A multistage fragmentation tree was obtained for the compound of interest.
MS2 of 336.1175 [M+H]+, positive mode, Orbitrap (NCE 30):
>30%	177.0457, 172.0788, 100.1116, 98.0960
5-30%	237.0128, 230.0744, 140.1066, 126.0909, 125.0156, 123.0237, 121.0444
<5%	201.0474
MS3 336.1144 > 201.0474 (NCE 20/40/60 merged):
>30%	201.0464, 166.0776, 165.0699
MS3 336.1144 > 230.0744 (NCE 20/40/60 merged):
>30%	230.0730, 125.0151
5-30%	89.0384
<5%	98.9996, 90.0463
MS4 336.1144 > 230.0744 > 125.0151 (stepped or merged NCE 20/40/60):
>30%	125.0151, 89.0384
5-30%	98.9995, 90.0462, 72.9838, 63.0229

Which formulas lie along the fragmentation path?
C16H19FN3O2S+ -(C4H7FO2)-> C12H12N3S+
Q: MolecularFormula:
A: C16H18FN3O2S
Q: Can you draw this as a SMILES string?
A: CC1CCCCN1C(=O)CSc1nnc(-c2ccc(F)cc2)o1
Q: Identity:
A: 2-{[5-(4-fluorophenyl)-1,3,4-oxadiazol-2-yl]sulfanyl}-1-(2-methylpiperidin-1-yl)ethan-1-one
